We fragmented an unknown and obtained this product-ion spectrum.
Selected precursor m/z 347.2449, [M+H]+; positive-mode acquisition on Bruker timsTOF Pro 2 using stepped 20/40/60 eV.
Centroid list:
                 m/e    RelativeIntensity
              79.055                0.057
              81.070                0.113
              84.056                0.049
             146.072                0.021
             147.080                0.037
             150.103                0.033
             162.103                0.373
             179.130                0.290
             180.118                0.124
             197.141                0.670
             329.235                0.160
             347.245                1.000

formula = C19H30N4O2
smiles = Cn1cnnc1C1CC(O)C(CNC(=O)C(C2CCC2)C2CCC2)C1
